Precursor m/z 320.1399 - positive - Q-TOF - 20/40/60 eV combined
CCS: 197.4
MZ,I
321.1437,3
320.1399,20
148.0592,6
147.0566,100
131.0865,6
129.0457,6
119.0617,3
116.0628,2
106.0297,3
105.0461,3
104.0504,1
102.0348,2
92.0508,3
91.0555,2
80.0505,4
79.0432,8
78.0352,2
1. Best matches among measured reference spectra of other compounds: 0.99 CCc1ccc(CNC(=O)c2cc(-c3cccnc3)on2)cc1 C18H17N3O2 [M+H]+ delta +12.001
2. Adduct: [M+H]+
3. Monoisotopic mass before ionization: 319.1321
4. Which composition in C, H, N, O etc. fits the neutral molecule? C19H17N3O2
5. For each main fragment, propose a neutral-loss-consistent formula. 147.0566 C8H7N2O+; 131.0865 C10H11+; 129.0457 C8H5N2+; 80.0505 C5H6N+; 79.0432 C5H5N+
6. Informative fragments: 91.0555 = benzyl/tropylium
7. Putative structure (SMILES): O=C(NCc1ccc2c(c1)CCC2)c1cc(-c2cccnc2)on1
